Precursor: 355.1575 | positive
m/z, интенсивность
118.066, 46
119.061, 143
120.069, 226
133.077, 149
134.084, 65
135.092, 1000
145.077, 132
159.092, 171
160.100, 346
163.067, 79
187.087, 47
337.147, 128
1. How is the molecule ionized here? [M+H]+
2. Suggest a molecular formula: C19H19FN4O2
3. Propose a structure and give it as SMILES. C(Nc1ccccc1N(C)C(C)=O)c1nc(-c2ccc(F)c(C)c2)no1
4. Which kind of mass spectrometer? Bruker timsTOF Pro 2
5. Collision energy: 40 eV
6. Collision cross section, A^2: 180.3
